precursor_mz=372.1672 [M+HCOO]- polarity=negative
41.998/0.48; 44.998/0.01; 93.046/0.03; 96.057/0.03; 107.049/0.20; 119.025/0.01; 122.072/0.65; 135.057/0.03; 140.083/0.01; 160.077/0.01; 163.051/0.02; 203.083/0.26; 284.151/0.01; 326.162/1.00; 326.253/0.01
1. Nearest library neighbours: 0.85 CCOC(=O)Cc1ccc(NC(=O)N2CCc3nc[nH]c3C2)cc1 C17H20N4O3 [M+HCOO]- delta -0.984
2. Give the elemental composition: C17H21N5O2
3. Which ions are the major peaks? 326.162 C17H20N5O2-, 203.083 C11H11N2O2-, 122.072 C6H8N3-, 107.049 C5H5N3-, 93.046 C5H5N2-, 41.998 CNO-
4. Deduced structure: CCc1nc(C(C)NC(=O)c2ccc3c(c2)CCN3C(C)=O)n[nH]1
5. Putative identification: 1-acetyl-N-[1-(5-ethyl-1H-1,2,4-triazol-3-yl)ethyl]-2,3-dihydro-1H-indole-5-carboxamide
6. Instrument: Orbitrap ID-X, MSn scans merged into one pseudo-MS2
7. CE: stepped or merged NCE 15/20/40/60
